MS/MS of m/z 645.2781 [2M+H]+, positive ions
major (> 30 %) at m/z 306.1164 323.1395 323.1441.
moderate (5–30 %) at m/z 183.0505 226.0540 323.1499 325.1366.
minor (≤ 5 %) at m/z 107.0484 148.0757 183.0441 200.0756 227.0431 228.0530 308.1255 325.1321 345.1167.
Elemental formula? C16H22N2O3S
Molecular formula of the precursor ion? C32H45N4O6S2+
What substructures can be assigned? amide; sulfone; primary amine; benzene ring
Report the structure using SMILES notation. CS(=O)(=O)c1ccccc1CCNC(=O)C1CC(N)C2CC12
Instrument: Bruker timsTOF Pro 2
Which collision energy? 40 eV
CCS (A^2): 252.4
